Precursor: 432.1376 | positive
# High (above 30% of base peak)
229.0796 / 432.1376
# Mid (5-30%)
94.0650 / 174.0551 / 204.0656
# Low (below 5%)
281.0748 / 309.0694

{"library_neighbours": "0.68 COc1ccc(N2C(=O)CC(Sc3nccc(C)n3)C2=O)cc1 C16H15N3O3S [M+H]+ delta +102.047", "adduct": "[M+H]+", "neutral_mass": "431.1304", "formula": "C24H21N3O3S", "precursor_ion": "C24H22N3O3S+", "smiles": "COc1ccccc1NC(=O)CC1SC(=Nc2ccccc2)N(c2ccccc2)C1=O", "instrument": "Orbitrap ID-X", "collision_energy": "NCE 20%"}
